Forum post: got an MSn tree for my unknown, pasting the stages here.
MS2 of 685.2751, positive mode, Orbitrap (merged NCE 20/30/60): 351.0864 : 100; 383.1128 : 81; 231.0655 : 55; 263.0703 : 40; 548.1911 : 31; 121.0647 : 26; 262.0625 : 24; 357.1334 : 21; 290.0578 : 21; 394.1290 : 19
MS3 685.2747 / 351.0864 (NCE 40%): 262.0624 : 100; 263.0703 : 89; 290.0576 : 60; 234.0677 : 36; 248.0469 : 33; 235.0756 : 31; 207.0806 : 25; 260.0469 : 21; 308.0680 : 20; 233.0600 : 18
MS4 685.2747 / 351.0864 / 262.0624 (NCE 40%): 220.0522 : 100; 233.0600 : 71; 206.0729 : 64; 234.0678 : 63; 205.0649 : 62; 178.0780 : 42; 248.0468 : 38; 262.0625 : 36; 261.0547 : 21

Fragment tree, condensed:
C38H41N2O10+, minus C18H26N2O4 gives C20H15O6+, minus C3H5O3 gives C17H10O3+
{"adduct": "[M+H]+", "formula": "C38H40N2O10", "np_class": "Shikimates and Phenylpropanoids / Lignans / Arylnaphthalene and aryltetralin lignans", "smiles": "COc1cc(C2c3c(cc(OC)c(O)c3OC)C=C(C(=O)NCCc3ccc(O)cc3)C2C(=O)NCCc2ccc(O)cc2)cc(OC)c1O", "name": "C38H40N2O10"}
